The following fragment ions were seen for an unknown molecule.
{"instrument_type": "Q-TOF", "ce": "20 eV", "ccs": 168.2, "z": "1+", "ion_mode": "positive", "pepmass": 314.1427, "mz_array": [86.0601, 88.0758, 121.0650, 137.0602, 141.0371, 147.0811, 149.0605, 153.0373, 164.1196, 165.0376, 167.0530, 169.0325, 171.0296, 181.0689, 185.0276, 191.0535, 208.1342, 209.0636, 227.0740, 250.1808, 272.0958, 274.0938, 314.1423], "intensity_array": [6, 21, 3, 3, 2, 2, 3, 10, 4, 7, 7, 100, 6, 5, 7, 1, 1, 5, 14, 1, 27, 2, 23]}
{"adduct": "[M+H]+", "formula": "C15H23NO4S", "smiles": "CCCOc1cc(C)c(C)cc1S(=O)(=O)N1CCOCC1"}
